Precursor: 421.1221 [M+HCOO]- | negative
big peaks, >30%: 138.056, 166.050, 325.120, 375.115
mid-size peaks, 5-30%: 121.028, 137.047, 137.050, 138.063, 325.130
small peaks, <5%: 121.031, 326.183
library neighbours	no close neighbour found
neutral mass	376.1235
formula	C19H18F2N2O4
neutral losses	CH2O2 (formic acid from the adduct) to 375.115
name	3-({bicyclo[4.2.0]octa-1,3,5-trien-7-yl}methyl)-1-{[6-(difluoromethoxy)-1,3-dioxaindan-5-yl]methyl}urea
smiles	O=C(NCc1cc2c(cc1OC(F)F)OCO2)NCC1Cc2ccccc21
instrument	Bruker timsTOF Pro 2
collision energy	20/40/60 eV combined
ccs	193.6
